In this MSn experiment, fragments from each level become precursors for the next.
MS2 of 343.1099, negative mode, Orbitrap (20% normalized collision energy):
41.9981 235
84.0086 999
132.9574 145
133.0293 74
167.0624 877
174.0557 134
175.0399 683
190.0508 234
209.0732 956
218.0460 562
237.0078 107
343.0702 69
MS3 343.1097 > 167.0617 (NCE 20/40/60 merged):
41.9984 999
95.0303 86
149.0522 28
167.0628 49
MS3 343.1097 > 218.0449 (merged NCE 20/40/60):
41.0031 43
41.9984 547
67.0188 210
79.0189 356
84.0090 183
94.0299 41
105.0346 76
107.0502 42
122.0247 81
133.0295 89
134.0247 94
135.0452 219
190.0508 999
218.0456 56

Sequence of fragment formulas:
C18H16FN2O4- -(C7H8FN)-> C11H8NO4-
State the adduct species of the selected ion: [M-H]-
Formula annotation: C18H17FN2O4
Can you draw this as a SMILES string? O=C(NCc1ccc(F)cc1)NCC(O)c1ccc(-c2ccco2)o1
